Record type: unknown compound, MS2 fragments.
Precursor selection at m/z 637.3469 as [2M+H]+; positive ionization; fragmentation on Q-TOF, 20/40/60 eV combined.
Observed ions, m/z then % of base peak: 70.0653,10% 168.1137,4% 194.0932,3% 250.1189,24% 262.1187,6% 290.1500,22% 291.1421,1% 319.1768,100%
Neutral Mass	318.1692
Precursor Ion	C32H45N8O6+
Fragments	319.1768 C16H23N4O3+; 290.1500 C15H20N3O3+; 262.1187 C13H16N3O3+; 250.1189 C12H16N3O3+; 168.1137 C8H14N3O+; 70.0653 C4H8N+
Diagnostic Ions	70.0653 = pyrrolinium (proline/pyrrolidine immonium)
Formula	C16H22N4O3
Rdbe	8
Groups	amide, lactam, piperidine
Smiles	n1c(C)noc1C1CCN(C(=O)C2CC(=O)N(C3CC3)C2)CC1
